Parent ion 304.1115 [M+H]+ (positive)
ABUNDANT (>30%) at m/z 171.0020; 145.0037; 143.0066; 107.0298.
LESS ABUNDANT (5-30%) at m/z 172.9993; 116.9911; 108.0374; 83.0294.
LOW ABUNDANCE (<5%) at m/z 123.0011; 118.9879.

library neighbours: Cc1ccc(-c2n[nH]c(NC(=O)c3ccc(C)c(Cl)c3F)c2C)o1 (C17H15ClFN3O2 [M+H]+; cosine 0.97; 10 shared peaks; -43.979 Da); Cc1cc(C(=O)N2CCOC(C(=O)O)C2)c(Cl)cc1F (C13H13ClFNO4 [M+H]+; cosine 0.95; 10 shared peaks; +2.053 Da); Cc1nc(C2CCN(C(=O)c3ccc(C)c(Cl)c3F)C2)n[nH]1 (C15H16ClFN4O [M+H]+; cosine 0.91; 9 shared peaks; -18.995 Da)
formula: C14H19ClFNO3
fragments: 171.0020 C8H5ClFO+; 143.0066 C7H5ClF+; 108.0374 C7H5F+; 107.0298 C7H4F+
smiles: CN(CC(C)(CO)CO)C(=O)c1cc(C)c(F)cc1Cl
name: 2-chloro-4-fluoro-N-[3-hydroxy-2-(hydroxymethyl)-2-methylpropyl]-N,5-dimethylbenzamide
instrument: Bruker timsTOF Pro 2
collision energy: 60 eV
ccs: 164.6
